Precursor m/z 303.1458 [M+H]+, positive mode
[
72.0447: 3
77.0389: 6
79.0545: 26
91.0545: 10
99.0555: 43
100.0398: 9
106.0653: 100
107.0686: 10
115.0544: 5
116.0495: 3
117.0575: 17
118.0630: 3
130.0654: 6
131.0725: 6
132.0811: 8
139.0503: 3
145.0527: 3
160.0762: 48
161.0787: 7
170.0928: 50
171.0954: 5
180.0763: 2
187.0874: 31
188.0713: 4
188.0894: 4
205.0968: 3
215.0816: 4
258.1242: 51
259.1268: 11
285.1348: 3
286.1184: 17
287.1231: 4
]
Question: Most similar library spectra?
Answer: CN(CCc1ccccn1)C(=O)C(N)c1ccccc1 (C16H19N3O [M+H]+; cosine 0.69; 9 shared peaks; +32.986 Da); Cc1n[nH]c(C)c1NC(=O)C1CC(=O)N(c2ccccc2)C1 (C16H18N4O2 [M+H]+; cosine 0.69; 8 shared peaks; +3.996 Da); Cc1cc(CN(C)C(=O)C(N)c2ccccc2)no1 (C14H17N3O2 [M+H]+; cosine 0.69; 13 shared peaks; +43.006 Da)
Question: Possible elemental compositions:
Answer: C15H18N4O3 (+2.1 ppm), C11H22F3N2O2P (+4.7 ppm), C10H24FN2O5P (-7.2 ppm), C12H24F2O4S (+7.2 ppm), C10H24F2N4S2 (-8.3 ppm); 33 CHNOPSFCl formulas within 10 ppm
Question: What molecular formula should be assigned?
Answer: C15H18N4O3
Question: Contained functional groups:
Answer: amide, primary amine, benzene ring
Question: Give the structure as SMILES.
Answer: Cc1cc(NC(=O)CN(C)C(=O)C(N)c2ccccc2)no1
Question: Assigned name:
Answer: 2-amino-N-methyl-N-{[(5-methyl-1,2-oxazol-3-yl)carbamoyl]methyl}-2-phenylacetamide
Question: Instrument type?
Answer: Bruker timsTOF Pro 2
Question: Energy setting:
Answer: 20/40/60 eV combined
Question: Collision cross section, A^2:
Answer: 173.9
